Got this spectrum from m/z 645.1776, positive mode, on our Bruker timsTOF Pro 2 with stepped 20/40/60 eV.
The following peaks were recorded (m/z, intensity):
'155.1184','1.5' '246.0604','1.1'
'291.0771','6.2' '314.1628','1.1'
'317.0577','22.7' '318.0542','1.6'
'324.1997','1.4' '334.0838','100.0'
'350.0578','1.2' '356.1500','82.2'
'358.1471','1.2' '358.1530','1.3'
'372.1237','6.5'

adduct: [2M+Na]+
formula: C13H17N3O4S
fragments: 291.0771 C12H16N2NaO3S+
groups: amide; imide; sulfone; tertiary amine; urea; benzene ring
smiles: NC(=O)NC(=O)CCN1CCS(=O)(=O)c2ccccc2C1
